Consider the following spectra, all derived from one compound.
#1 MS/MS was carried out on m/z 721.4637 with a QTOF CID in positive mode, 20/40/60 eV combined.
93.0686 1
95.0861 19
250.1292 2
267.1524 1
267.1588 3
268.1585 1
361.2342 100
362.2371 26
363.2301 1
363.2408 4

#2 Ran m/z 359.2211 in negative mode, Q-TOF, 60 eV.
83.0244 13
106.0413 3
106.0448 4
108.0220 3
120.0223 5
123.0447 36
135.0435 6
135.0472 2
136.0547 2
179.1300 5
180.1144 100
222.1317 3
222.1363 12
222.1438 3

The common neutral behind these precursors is 360.2282 from 721.4637 as [2M+H]+, 360.2284 from 359.2211 as [M-H]-.
{"formula": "C18H28N6O2", "fragments": "from the [2M+H]+ precursor, 361.2342 C18H29N6O2+; 95.0861 C7H11+", "smiles": "CN(Cc1cc(=O)[nH]c(N)n1)C1CCN(C(=O)NC(C2CC2)C2CC2)C1"}
